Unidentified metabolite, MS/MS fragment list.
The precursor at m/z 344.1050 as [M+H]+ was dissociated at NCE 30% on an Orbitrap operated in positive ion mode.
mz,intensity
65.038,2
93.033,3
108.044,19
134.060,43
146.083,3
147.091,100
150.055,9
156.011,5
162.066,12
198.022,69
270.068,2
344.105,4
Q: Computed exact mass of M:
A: 343.0991
Q: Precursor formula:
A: C17H18N3O3S+
Q: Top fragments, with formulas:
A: 198.022 C8H8NO3S+, 156.011 C6H6NO2S+, 147.091 C9H11N2+, 134.060 C8H8NO+
Q: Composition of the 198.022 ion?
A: C8H8NO3S+
Q: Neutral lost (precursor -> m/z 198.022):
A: C9H10N2
Q: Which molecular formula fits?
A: C17H17N3O3S
Q: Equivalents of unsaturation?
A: 11
Q: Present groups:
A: amide, benzene ring, imidazole
Q: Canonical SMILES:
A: CC(=O)Nc1ccc(S(=O)(=O)n2cnc3cc(C)c(C)cc32)cc1
